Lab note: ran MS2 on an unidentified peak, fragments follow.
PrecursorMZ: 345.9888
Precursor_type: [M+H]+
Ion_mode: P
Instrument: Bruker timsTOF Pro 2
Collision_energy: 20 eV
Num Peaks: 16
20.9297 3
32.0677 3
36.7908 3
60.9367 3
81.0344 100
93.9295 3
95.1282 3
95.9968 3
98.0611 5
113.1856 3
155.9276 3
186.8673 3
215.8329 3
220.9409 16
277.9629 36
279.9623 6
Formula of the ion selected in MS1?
C13H11BrF2NO3+
What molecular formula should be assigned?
C13H10BrF2NO3
Rings/DBs:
8
What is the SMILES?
C(=O)(COc1cc(Br)cc(F)c1F)NCc1ccco1
Library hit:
2-(5-bromo-2,3-difluorophenoxy)-N-[(furan-2-yl)methyl]acetamide
